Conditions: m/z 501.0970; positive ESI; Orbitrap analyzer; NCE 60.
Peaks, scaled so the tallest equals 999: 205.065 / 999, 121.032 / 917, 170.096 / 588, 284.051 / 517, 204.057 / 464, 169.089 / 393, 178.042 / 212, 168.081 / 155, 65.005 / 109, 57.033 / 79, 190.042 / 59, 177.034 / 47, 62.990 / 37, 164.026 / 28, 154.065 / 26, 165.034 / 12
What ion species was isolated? [M+H]+. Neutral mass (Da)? 500.0897. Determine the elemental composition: C21H20ClF3N4O3S. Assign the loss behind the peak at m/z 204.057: C9H10F3N3O3S. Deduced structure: CS(=O)(=O)CCCn1c(Cn2c(=O)n(CC(F)(F)F)c3ccncc32)cc2cc(Cl)ccc21. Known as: Rilematovir.
